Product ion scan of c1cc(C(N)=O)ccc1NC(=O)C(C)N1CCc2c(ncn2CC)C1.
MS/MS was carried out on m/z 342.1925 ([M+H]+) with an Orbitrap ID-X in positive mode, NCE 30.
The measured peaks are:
# s (over 30%)
123.0915 [C7H11N2+]
# m (5 to 30%)
44.0494 [C2H6N+]; 178.1340 [C10H16N3+]
# w (up to 5%)
149.0708 [C8H9N2O+]; 220.1083 [C11H14N3O2+]
